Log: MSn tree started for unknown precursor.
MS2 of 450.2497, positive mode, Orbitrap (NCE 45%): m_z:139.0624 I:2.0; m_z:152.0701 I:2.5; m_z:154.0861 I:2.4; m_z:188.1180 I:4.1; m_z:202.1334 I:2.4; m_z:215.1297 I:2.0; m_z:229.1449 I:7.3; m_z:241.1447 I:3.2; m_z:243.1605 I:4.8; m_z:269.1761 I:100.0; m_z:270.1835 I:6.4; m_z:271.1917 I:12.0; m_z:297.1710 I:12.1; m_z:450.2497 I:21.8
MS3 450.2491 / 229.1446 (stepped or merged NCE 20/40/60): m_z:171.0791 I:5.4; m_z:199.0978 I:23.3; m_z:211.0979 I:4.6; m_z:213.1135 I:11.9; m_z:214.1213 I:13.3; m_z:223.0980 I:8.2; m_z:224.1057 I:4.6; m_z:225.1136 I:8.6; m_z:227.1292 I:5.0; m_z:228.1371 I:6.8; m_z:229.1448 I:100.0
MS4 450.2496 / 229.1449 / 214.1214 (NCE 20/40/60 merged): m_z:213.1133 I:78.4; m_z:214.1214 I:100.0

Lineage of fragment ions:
C25H32N5O3+, minus C12H15NO3 gives C13H17N4+, minus CH3 gives C12H14N4+
Fragmented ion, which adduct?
[M+H]+
Q: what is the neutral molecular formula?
C25H31N5O3
Which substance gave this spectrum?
1-{2,3-DIETHYLPYRIDO[2,3-B]PYRAZIN-7-YL}-N-(2,4-DIMETHOXYPHENYL)PIPERIDINE-3-CARBOXAMIDE
SMILES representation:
c1nc2nc(CC)c(CC)nc2cc1N1CCCC(C(=O)Nc2ccc(OC)cc2OC)C1
